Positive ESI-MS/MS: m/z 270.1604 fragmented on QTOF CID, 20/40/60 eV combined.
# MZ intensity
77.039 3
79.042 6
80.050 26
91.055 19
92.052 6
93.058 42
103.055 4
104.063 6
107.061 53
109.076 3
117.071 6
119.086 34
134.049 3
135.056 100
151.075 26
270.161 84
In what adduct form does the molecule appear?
[M+H]+
Based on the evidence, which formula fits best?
C16H19N3O
Give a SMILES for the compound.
CCc1ccc(CNC(=O)NCc2ccncc2)cc1
